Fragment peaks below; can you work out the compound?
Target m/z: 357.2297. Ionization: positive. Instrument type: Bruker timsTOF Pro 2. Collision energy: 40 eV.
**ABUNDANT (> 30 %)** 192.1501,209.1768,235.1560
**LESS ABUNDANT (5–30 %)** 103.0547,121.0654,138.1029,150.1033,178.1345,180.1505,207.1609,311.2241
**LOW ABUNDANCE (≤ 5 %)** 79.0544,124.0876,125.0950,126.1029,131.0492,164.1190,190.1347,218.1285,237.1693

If [M+H]+ is correct, the neutral compound is 357.2297 - 1.0073 = 356.2224 Da.
Mass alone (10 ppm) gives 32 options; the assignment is C20H28N4O2, error +3.4 ppm, RDBE 9.
Product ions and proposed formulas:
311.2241 C19H27N4+, loss of CH2O2
235.1560 C12H19N4O+, loss of C8H10O
209.1768 C11H21N4+, loss of C9H8O2
192.1501 C11H18N3+, loss of C9H11NO2
180.1505 C10H18N3+, loss of C10H11NO2
121.0654 C8H9O+, loss of C12H20N4O
103.0547 C8H7+, loss of C12H22N4O2
Best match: CC(C)c1nc(CC2CCN(C(=O)C(O)Cc3ccccc3)CC2)n[nH]1 [C20H28N4O2]
